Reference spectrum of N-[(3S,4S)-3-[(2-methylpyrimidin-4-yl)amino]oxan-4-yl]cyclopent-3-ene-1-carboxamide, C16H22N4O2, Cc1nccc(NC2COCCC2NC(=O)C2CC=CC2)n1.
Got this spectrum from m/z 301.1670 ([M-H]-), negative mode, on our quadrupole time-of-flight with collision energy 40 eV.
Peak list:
107.061 40 C6H7N2-
108.057 384 C5H6N3-
134.072 388 C7H8N3-
136.076 21 C8H10NO-
207.125 999 C10H15N4O-
Collision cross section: 176.3
